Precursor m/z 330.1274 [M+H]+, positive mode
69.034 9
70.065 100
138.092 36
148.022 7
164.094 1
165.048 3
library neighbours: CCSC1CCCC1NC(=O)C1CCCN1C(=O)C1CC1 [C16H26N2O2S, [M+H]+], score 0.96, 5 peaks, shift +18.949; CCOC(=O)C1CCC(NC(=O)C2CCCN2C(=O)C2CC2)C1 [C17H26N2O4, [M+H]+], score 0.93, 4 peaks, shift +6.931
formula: C17H19N3O2S
precursor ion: C17H20N3O2S+
fragments: 138.092 C8H12NO+; 70.065 C4H8N+; 69.034 C4H5O+
rdbe: 10
smiles: O=C(NCc1nc2ccccc2s1)C1CCCN1C(=O)C1CC1
instrument: Bruker timsTOF Pro 2
collision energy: 40 eV
ccs: 172.0
